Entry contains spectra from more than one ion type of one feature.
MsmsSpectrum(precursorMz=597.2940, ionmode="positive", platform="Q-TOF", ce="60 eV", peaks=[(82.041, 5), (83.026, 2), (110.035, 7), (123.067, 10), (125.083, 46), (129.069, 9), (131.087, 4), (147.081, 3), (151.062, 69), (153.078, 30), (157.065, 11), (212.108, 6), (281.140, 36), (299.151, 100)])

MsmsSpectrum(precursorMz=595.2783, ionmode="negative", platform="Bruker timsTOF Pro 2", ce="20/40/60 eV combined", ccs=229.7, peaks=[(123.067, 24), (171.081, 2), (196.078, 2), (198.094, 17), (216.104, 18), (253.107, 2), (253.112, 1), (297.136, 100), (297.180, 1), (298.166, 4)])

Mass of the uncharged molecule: 298.1434 from 597.2940 as [2M+H]+, 298.1428 from 595.2783 as [2M-H]-.
- What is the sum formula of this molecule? C16H18N4O2
- Formula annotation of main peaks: from the [2M+H]+ precursor, 299.151 C16H19N4O2+, 281.140 C16H17N4O+, 153.078 C6H9N4O+, 151.062 C6H7N4O+, 125.083 C5H9N4+
- Give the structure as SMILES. O=C(N1CCn2cnnc2C1)C1(O)CCc2ccccc2C1
- Which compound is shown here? 2-{5H,6H,7H,8H-[1,2,4]triazolo[4,3-a]pyrazine-7-carbonyl}-1,2,3,4-tetrahydronaphthalen-2-ol
